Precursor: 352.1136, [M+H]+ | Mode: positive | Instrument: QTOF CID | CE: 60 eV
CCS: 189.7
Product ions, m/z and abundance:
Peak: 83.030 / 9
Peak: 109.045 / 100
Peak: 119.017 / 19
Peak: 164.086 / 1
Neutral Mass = 351.1053
Precursor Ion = C16H19FN3O3S+
Diagnostic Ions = 109.045 = fluorobenzyl
Formula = C16H18FN3O3S
Groups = amide, benzene ring, pyrazole, aryl fluoride
Smiles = Cc1c(C(=O)NCc2ccc(F)cc2)cnn1C1CCS(=O)(=O)C1
